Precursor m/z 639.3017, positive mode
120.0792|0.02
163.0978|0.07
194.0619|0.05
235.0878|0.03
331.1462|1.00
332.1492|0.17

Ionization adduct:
[2M+Na]+
Give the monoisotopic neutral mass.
308.1558
Deduce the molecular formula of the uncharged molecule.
C16H24N2O2S
What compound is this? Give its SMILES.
CC1CCN(C(=O)CSCc2noc3c2CCCC3)CC1
Which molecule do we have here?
1-(4-methylpiperidin-1-yl)-2-{[(4,5,6,7-tetrahydro-1,2-benzoxazol-3-yl)methyl]sulfanyl}ethan-1-one
Instrument:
Bruker timsTOF Pro 2
Collision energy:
60 eV
Collision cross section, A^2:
257.2
